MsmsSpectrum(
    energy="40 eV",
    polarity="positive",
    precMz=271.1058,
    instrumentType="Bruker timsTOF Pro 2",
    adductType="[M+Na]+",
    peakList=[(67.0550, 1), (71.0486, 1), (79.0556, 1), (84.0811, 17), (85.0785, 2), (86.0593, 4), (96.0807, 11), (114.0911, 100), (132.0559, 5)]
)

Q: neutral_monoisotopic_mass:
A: 248.1161
Q: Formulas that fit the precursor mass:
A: C13H16N2O3 (+2.0 ppm), C11H21O4P (-4.7 ppm), C12H21ClO3 (-5.4 ppm); 11 CHNOPSFCl formulas within 10 ppm
Q: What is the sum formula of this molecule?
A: C13H16N2O3
Q: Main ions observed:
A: 114.0911 C6H12NO+; 96.0807 C6H10N+; 84.0811 C5H10N+
Q: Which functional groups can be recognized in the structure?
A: alcohol, tertiary amine, piperidine, furan
Q: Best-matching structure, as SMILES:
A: OC1CCCN(Cc2cc(-c3ccco3)on2)C1
Q: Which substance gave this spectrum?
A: 1-{[5-(furan-2-yl)-1,2-oxazol-3-yl]methyl}piperidin-3-ol
